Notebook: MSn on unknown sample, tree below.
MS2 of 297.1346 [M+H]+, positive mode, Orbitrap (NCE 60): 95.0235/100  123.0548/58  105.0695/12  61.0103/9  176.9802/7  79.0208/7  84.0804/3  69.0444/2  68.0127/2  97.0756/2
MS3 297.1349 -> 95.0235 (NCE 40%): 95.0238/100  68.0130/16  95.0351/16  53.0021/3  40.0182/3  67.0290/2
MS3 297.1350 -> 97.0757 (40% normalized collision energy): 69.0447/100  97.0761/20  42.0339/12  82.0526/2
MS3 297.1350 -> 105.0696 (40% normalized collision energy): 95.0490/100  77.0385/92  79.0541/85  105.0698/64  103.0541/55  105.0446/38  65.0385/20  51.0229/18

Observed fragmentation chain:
C16H17N4O2+ -(C12H14N2O)-> C4H3N2O+
C16H17N4O2+ -(C11H8N2O2)-> C5H9N2+
{"formula": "C16H16N4O2", "smiles": "c1(C)ccc(-c2ncco2)cc1NC(=O)c1cnn(CC)c1"}
